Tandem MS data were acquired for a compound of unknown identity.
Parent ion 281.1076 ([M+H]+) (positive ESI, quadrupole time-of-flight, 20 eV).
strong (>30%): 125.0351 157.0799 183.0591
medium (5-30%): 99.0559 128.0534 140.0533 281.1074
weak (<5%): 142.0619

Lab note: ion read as [M+H]+, so M = 281.1076 - 1.0073 = 280.1003 Da.
Q: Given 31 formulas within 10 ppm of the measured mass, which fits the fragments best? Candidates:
C9H17FN4O3S -0.8 ppm, 100%
C10H21N2O3PS -2.6 ppm, 100%
C12H16N4O2S +3.3 ppm, 100%
C9H20N4O2S2 -8.7 ppm, 59%
Tie-break: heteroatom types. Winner C12H16N4O2S (+3.3 ppm, RDBE 7); runner-up C9H17FN4O3S needs more element kinds.
Assign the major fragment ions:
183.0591 C8H11N2OS+, loss of C4H6N2O
157.0799 C7H13N2S+, loss of C5H4N2O2
140.0533 C7H10NS+, loss of C5H7N3O2
128.0534 C6H10NS+, loss of C6H7N3O2
125.0351 C5H5N2O2+, loss of C7H12N2S
Candidate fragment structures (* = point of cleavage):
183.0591 *C(=O)NCC(C)c1ncc(C)s1
157.0799 *NCC(C)c1ncc(C)s1
140.0533 *CC(C)c1ncc(C)s1
128.0534 *C(C)c1ncc(C)s1
The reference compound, Cc1cc(NC(=O)NCC(C)c2ncc(C)s2)no1, has the formula C12H16N4O2S.
The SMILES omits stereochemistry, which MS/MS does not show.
